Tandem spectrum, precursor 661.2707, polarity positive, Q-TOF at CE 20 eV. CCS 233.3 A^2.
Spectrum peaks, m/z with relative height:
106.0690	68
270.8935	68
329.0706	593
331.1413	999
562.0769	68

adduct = [2M+H]+
formula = C16H18N4O4
precursor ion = C32H37N8O8+
